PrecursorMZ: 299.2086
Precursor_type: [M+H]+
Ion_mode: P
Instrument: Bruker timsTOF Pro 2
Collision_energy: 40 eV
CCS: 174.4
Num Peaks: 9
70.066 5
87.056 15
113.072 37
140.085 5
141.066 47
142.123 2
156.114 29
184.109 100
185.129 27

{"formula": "C14H26N4O3", "smiles": "CC1C(=O)NCCN1C(=O)NCCN1CCOC(C)(C)C1", "name": "N-[2-(2,2-dimethylmorpholin-4-yl)ethyl]-2-methyl-3-oxopiperazine-1-carboxamide"}
